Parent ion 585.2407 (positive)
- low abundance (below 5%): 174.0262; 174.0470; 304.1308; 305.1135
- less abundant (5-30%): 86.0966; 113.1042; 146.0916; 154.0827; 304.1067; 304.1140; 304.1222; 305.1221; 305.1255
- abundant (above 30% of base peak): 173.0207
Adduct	[2M+Na]+
Formula	C14H19NO5
Fragments	304.1140 C14H19NNaO5+, 173.0207 C8H6NaO3+, 154.0827 C6H13NNaO2+, 86.0966 C5H12N+
Smiles	c1ccc(C(=O)NCC2(O)CCOC2C)c(O)c1OC
Instrument	Bruker timsTOF Pro 2
Collision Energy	60 eV
Ccs	238.0
